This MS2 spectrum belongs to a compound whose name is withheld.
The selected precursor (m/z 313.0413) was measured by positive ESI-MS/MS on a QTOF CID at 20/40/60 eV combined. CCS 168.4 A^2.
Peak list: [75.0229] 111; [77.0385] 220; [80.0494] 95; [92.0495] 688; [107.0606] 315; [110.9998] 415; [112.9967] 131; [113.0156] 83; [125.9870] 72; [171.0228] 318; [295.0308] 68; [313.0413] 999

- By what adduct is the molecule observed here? [M+H]+
- State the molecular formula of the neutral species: C13H13ClN2O3S
- What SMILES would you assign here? COc1ccc(Cl)cc1S(=O)(=O)NCc1ccccn1
